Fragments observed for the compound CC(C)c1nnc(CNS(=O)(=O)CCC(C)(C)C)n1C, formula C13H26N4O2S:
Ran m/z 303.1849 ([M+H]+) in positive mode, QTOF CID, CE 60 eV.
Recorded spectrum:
84.056 Th / 12
84.081 Th / 9
94.066 Th / 9
97.064 Th / 9
108.082 Th / 3
110.072 Th / 86
112.087 Th / 17
122.072 Th / 5
123.067 Th / 3
124.088 Th / 16
125.083 Th / 6
126.103 Th / 91
138.103 Th / 10
139.099 Th / 100
153.114 Th / 29
